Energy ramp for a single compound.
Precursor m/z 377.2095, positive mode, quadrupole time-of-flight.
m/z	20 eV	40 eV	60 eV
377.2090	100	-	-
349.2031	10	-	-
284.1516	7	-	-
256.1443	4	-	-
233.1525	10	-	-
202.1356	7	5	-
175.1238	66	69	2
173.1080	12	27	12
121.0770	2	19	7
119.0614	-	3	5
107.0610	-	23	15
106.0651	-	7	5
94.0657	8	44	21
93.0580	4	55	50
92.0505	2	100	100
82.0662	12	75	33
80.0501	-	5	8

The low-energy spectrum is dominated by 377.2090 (C21H25N6O+), the high-energy spectrum by 92.0505 (C6H6N+).
Question: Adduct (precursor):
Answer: [M+H]+
Question: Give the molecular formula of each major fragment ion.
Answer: 175.1238 C11H15N2+, 173.1080 C11H13N2+, 121.0770 C7H9N2+, 107.0610 C6H7N2+, 94.0657 C6H8N+, 93.0580 C6H7N+, 92.0505 C6H6N+, 82.0662 C5H8N+
Question: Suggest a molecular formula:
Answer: C21H24N6O
Question: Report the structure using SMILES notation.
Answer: O=C(Cn1cc(-c2ccccc2)nn1)NC1CCN(Cc2cccnc2)CC1
Question: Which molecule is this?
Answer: 2-(4-phenyl-1H-1,2,3-triazol-1-yl)-N-{1-[(pyridin-3-yl)methyl]piperidin-4-yl}acetamide
